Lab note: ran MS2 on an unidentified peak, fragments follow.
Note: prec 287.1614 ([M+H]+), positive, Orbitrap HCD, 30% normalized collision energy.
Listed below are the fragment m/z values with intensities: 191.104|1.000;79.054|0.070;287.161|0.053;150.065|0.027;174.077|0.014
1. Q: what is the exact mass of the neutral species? 286.1542
2. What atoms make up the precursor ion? C14H19N6O+
3. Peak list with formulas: 191.104 C8H11N6+, 79.054 C6H7+
4. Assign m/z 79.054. C6H7+
5. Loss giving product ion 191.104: C6H8O
6. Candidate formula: C14H18N6O
7. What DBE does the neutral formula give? 9
8. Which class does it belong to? Nucleoside and nucleotide analogues / Cyclopentyl nucleosides
9. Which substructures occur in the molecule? alcohol, imidazole, pyrimidine
10. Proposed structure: Nc1nc(NC2CC2)c2ncn(C3C=CC(CO)C3)c2n1
11. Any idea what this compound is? abacavir
